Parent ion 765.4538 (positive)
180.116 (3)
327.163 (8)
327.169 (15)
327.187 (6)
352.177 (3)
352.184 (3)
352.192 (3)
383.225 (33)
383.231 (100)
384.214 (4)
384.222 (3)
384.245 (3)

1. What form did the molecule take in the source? [2M+H]+
2. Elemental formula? C19H26N8O
3. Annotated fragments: 383.231 C19H27N8O+; 327.169 C15H19N8O+
4. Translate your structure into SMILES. CN1C(=O)CC(CNc2ncnc3c2cnn3C(C)(C)C)C1c1cnn(C)c1
5. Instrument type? Bruker timsTOF Pro 2
6. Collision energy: 40 eV
